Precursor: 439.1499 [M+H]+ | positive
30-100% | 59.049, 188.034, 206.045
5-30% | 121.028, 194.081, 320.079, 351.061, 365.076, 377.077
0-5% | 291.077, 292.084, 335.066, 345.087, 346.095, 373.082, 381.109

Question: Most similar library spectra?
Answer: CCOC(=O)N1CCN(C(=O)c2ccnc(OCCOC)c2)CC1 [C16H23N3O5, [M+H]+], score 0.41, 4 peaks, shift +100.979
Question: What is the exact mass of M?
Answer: 438.1427
Question: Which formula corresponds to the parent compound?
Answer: C23H22N2O7
Question: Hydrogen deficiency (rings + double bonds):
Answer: 14
Question: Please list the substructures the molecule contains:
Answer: methoxy; benzene ring; pyrimidine
Question: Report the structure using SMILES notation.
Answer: COCCn1c(-c2cc(OC)c(OC)c(OC)c2)nc2oc3ccccc3c(=O)c2c1=O
Question: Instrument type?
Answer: Orbitrap ID-X
Question: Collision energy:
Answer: 60% (normalized)
